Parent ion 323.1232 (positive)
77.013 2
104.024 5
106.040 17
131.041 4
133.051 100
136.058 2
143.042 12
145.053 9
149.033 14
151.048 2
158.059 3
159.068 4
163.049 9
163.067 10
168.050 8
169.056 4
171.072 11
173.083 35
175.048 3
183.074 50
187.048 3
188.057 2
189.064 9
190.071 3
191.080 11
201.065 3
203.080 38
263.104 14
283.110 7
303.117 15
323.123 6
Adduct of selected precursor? [M+H]+
What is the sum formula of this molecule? C14H13F3N6
Write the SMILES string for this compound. N#Cc1cnc(NCC2CCc3nc(C(F)(F)F)cn3C2)cn1
MS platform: Bruker timsTOF Pro 2
Energy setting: 40 eV
CCS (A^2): 176.8
